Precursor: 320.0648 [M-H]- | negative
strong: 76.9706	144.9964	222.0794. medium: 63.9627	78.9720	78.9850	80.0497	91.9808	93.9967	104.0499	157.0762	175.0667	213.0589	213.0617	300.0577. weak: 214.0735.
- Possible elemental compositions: C12H17ClFN3O2S (+2.1 ppm), C11H16ClN3O6 (-2.1 ppm), C9H21ClFN3O2S2 (-8.4 ppm), C9H12F5N3O4 (-8.5 ppm); 73 CHNOPSFCl formulas within 10 ppm
- Give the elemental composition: C12H17ClFN3O2S
- The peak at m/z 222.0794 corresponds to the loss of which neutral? CH3FO2S
- Sum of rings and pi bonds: 5
- Structure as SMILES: CS(=O)(=O)NCC1CCCN(c2ncc(Cl)cc2F)C1
- Instrument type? Bruker timsTOF Pro 2
- Which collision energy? 40 eV
- Collision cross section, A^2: 176.5
